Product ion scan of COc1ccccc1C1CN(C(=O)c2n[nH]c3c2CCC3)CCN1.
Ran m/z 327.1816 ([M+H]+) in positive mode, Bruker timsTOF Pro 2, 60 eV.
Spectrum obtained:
m/z	rel. int.	ion
223.156	0.25
163.099	0.18	C8H11N4+
135.056	0.52	C7H7N2O+
134.072	1.00	C7H8N3+
107.050	0.89	C7H7O+
106.041	0.20	C5H4N3+
79.054	0.19	C6H7+
77.039	0.56	C6H5+
